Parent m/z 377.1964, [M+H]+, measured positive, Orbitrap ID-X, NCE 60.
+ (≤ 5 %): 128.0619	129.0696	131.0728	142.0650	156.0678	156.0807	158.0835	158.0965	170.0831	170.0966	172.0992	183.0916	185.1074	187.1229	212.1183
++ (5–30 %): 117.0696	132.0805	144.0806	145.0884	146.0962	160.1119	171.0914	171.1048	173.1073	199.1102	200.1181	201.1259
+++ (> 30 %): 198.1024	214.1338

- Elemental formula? C22H24N4O2
- Top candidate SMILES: CC(=O)c1cccc(NC(=O)Cn2cc(-c3ccc(C)cc3)c(N(C)C)n2)c1
